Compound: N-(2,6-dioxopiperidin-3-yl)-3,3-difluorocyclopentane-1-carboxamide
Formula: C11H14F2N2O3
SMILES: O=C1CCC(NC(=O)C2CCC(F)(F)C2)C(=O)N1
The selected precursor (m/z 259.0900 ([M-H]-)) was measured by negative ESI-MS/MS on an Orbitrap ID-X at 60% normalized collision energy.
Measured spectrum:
41.9981	100	CNO-
58.0294	10	C2H4NO-
65.0392	38	C5H5-
67.0297	23	C3H3N2-
82.0294	42	C4H4NO-
109.0403	78	C5H5N2O-
127.0508	83	C5H7N2O2-
128.0513	17	C6H7FNO-
